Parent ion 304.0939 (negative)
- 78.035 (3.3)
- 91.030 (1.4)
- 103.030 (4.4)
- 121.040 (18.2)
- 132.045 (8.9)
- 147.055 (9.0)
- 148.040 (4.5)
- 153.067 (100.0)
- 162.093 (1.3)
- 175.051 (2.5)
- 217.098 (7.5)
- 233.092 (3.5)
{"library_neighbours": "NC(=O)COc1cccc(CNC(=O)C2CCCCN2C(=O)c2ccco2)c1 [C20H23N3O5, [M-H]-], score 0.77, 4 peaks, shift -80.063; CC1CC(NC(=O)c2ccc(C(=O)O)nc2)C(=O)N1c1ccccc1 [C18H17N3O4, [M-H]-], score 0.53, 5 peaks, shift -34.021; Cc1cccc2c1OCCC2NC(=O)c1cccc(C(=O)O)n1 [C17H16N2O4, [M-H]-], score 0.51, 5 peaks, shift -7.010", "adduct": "[M-H]-", "neutral_mass": "305.1012", "formula": "C14H15N3O5", "precursor_ion": "C14H14N3O5-", "fragments": "153.067 C7H9N2O2-, 147.055 C8H7N2O-, 121.040 C6H5N2O-", "smiles": "CC(C)N1C(=O)CC(NC(=O)c2ccc(C(=O)O)nc2)C1=O", "instrument": "Bruker timsTOF Pro 2", "collision_energy": "40 eV", "ccs": "181.4"}
